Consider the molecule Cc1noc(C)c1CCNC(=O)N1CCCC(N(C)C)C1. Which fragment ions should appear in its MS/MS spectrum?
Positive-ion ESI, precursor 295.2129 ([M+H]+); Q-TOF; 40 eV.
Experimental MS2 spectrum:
82.0659; 4
84.0816; 100
110.0609; 6
124.0763; 5
127.1236; 7
155.1186; 8
167.0822; 5
CCS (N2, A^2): 159.4
